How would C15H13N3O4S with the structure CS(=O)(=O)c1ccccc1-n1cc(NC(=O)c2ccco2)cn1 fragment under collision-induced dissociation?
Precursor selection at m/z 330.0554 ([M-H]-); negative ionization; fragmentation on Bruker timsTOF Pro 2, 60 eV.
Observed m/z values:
63.963 (7, O2S-), 78.986 (17, CH3O2S-), 78.989 (6), 92.051 (8), 102.035 (24), 116.048 (7), 116.052 (9), 128.038 (13), 129.047 (59), 140.036 (9), 140.041 (7), 141.046 (4, C9H5N2-), 156.033 (100), 157.042 (28), 224.054 (4), 224.062 (4)
Collision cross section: 179.0
